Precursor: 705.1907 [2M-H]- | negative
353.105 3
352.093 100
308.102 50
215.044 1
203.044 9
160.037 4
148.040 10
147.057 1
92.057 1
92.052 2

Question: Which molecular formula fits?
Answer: C16H14F3N3O3
Question: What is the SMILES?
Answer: Cc1nc(C(F)(F)F)ccc1C(=O)NC(Cc1ccncc1)C(=O)O
Question: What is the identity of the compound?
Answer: 2-{[2-methyl-6-(trifluoromethyl)pyridin-3-yl]formamido}-3-(pyridin-4-yl)propanoic acid
Question: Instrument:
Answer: Bruker timsTOF Pro 2
Question: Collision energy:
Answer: 40 eV
Question: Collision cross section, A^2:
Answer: 249.4
